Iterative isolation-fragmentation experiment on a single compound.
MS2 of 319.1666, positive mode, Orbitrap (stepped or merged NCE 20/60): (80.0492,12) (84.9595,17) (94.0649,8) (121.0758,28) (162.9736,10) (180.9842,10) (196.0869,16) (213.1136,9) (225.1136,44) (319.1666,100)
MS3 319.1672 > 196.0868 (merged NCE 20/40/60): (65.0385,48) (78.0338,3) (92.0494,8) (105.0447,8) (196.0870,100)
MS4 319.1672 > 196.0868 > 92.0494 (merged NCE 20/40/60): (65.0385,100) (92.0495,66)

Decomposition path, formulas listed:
C18H19N6+ -(C6H9N3)-> C12H10N3+ -(C6H4N2)-> C6H6N+
{"adduct": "[M+H]+", "formula": "C18H18N6", "smiles": "c1cncc(-c2nc3c(c(N4CCc5cn[nH]c5C4)n2)CCC3)c1"}
